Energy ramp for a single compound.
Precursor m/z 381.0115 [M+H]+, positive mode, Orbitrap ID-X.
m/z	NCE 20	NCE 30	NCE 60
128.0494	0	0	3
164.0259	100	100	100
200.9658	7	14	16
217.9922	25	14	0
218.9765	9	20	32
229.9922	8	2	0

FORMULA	C15H14BrClN4O
SMILES	Cc1c(Br)c(C(=O)NCc2cc3cc(Cl)ccc3[nH]2)nn1C
